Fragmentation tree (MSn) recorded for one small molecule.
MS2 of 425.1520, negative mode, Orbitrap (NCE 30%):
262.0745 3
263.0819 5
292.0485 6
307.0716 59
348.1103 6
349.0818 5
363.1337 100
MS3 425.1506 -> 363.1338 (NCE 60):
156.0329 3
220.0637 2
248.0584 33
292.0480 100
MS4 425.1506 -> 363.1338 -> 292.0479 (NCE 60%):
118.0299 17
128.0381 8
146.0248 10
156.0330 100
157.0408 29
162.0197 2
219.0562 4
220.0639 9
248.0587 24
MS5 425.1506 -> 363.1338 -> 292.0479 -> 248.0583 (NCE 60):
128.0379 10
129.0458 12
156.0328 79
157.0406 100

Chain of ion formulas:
C23H22FN2O5- -(C2H3FO)-> C21H19N2O4-
Q: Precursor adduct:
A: [M-H]-
Q: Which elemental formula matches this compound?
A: C23H23FN2O5
Q: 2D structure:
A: COc1ccc2c(c1)c(C(=O)Nc1cc(C(=O)OC(C)(C)C)ccc1F)cn2C(C)=O
Q: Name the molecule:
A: CBP/p300-IN-1
